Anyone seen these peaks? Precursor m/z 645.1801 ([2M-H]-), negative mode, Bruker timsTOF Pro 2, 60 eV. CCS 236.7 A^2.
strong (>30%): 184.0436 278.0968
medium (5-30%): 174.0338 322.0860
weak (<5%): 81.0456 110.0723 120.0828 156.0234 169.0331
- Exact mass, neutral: 323.0940
- Based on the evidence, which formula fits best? C14H17N3O4S
- In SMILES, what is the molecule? CCc1ccc(C(=O)O)cc1S(=O)(=O)NCc1cnn(C)c1
- Identity: 4-ethyl-3-{[(1-methyl-1H-pyrazol-4-yl)methyl]sulfamoyl}benzoic acid
